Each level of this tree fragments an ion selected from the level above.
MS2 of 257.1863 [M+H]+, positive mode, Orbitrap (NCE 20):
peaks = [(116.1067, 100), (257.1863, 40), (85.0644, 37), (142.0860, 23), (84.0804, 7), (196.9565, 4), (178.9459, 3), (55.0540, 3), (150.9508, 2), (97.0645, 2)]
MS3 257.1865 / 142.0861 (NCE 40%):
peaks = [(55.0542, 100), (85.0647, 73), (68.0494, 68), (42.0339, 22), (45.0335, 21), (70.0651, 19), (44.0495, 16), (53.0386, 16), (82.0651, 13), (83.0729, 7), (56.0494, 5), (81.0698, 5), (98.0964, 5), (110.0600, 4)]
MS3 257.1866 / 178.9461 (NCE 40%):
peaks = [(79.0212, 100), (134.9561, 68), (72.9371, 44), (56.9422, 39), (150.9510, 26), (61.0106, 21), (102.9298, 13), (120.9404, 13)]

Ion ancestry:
C13H25N2O3+, minus C6H13NO gives C7H12NO2+
Question: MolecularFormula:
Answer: C13H24N2O3
Question: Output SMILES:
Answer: COC1CC(N(C)C(=O)NCC2CCCOC2)C1
